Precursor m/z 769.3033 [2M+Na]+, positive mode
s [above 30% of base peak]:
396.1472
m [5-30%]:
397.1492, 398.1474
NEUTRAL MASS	373.1572
FORMULA	C18H23N5O2S
INSTRUMENT	Bruker timsTOF Pro 2
COLLISION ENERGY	40 eV
CCS	267.8
